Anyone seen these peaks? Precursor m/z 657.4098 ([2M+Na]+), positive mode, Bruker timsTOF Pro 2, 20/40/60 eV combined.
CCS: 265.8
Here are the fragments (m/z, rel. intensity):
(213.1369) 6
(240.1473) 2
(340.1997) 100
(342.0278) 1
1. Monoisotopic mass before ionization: 317.2103
2. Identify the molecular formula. C18H27N3O2
3. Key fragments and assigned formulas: 340.1997 C18H27N3NaO2+, 213.1369 C12H18N2Na+
4. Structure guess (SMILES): C(NC(=O)N1CCC(N(C)c2ccccc2)CC1)C1(C)COC1
